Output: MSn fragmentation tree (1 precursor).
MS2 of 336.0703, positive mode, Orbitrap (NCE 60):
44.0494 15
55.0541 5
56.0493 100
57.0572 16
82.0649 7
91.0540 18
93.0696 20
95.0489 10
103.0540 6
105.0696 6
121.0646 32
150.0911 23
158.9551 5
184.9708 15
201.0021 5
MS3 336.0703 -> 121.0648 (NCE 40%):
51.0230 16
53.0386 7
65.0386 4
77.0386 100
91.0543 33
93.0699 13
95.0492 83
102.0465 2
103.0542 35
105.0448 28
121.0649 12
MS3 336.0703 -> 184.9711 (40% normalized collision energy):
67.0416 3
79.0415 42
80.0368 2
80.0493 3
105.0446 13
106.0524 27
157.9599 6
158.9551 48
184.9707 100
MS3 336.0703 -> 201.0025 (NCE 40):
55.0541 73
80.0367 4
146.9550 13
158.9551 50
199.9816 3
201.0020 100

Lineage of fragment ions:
C15H19BrN3O+ -(C7H10BrN3)-> C8H9O+
C15H19BrN3O+ -(C9H13NO)-> C6H6BrN2+
C15H19BrN3O+ -(C8H9NO)-> C7H10BrN2+
1. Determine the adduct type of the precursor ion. [M+H]+
2. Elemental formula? C15H18BrN3O
3. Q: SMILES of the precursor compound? Brc1cnn(CC2CN(CCOc3ccccc3)C2)c1
